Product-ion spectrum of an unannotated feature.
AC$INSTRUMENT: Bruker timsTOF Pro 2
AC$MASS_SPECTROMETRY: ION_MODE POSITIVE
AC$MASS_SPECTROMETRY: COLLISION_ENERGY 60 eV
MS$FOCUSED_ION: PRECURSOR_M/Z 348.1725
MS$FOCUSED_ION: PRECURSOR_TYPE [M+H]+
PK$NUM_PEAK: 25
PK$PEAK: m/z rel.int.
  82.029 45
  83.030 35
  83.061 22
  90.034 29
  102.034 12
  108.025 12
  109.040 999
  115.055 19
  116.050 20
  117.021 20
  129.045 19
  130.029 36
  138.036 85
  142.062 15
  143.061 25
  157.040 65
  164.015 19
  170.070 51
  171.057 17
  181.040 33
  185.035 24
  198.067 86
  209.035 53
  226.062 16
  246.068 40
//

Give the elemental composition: C18H22FN3O3. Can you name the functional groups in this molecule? ester, amide, methoxy, benzene ring, pyrazole, aryl fluoride. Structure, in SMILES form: CCC(CC)n1ncc(C(=O)Nc2cccc(C(=O)OC)c2F)c1C.
